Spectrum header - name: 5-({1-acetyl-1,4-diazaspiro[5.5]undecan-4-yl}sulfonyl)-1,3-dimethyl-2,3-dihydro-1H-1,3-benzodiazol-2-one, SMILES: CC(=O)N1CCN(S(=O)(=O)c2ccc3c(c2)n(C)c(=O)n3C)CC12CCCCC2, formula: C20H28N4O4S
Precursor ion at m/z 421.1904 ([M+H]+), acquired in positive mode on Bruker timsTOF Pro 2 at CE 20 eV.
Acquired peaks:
S, above 30% of base peak at m/z 196.158; 327.113.
M, 5-30% at m/z 85.076; 163.087; 195.150; 209.039; 285.102; 379.180; 421.191.
W, below 5% at m/z 86.060; 95.086; 124.112; 137.121; 225.034.
Collision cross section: 203.0
